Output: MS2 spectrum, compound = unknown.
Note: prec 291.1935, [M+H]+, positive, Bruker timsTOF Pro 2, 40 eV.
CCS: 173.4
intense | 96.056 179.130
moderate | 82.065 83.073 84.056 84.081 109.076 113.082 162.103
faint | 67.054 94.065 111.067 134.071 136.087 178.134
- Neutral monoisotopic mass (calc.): 290.1855
- Precursor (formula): C14H23N6O+
- Assigned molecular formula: C14H22N6O
- Contained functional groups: secondary amine
- Structural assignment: C(C)(C)c1nc(C2(NCc3nc(C)n[nH]3)CCCC2)no1
